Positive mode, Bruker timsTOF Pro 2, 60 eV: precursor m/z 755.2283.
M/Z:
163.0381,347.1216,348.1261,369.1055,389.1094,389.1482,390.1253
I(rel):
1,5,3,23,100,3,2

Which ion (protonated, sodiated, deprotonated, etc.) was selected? [2M+Na]+. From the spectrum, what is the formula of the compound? C18H17F3N2O3.
